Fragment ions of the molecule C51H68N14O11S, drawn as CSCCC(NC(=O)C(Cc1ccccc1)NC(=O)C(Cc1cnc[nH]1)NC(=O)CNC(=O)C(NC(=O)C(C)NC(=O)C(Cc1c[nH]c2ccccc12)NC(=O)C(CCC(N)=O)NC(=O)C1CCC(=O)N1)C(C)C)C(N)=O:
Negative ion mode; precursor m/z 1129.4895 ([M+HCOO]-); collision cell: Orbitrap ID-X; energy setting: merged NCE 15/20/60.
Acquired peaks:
108.0560,52
127.0506,82
136.0508,57
153.0772,58
172.1082,35
175.0616,100
184.0715,38
225.1346,40
